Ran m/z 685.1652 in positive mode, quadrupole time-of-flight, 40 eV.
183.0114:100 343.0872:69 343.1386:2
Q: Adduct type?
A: [2M+H]+
Q: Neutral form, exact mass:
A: 342.0787
Q: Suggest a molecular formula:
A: C16H14N4O3S
